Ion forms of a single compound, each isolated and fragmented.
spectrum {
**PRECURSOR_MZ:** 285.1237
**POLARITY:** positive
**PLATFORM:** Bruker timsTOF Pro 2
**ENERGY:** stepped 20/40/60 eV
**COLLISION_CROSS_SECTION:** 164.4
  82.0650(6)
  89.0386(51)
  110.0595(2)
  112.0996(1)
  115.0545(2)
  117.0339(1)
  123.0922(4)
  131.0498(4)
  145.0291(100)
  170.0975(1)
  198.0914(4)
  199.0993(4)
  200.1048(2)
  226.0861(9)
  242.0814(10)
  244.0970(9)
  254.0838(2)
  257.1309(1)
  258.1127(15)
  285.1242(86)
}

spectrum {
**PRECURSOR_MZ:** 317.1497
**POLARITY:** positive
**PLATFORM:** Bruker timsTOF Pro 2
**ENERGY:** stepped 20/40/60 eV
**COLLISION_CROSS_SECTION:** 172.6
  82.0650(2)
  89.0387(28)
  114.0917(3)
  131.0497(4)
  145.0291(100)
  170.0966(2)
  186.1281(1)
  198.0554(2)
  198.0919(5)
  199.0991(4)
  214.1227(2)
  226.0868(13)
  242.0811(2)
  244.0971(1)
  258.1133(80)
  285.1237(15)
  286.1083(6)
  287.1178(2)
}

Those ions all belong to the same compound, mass 316.1426 from 285.1237 as [M+H-CH3OH]+, 316.1424 from 317.1497 as [M+H]+.
1. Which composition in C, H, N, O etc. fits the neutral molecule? C17H20N2O4
2. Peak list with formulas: from the [M+H]+ precursor, 285.1237 C16H17N2O3+; 258.1133 C15H16NO3+; 226.0868 C14H12NO2+; 145.0291 C9H5O2+; 89.0387 C7H5+
3. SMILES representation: CNC(=O)C1(COC)CCCN1C(=O)c1cc2ccccc2o1
4. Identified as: 1-(1-benzofuran-2-carbonyl)-2-(methoxymethyl)-N-methylpyrrolidine-2-carboxamide
